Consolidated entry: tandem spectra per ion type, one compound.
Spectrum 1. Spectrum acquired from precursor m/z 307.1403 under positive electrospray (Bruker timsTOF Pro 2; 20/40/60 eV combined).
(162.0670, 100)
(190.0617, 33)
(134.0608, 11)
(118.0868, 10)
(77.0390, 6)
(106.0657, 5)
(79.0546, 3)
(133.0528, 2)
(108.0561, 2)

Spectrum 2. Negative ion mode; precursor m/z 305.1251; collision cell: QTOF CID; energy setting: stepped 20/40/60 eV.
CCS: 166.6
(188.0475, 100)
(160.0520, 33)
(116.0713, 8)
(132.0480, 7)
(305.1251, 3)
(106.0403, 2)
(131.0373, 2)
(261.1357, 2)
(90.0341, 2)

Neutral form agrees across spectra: 306.1330 from 307.1403 as [M+H]+; 306.1324 from 305.1251 as [M-H]-.
{"formula": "C14H18N4O4", "fragments": "from the [M-H]- precursor, 188.0475 C9H6N3O2-, 160.0520 C8H6N3O-, 116.0713 C5H10NO2-", "smiles": "c1cnn2c(=O)c(CC(=O)N(CCC)CC(=O)O)c(C)[nH]c12"}
